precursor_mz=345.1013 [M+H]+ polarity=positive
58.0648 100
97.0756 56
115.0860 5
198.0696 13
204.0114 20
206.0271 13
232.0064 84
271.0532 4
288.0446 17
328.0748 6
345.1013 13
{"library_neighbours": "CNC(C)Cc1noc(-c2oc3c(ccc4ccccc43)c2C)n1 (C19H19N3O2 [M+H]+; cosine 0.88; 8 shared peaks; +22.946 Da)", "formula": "C16H16N4O3S", "precursor_ion": "C16H17N4O3S+", "fragments": "328.0748 C16H14N3O3S+, 288.0446 C13H10N3O3S+, 206.0271 C10H8NO2S+, 204.0114 C10H6NO2S+, 58.0648 C3H8N+", "smiles": "CNC(C)Cc1noc(-c2cnc(-c3ccc4c(c3)OCO4)s2)n1", "instrument": "Orbitrap ID-X", "collision_energy": "30% (normalized)"}
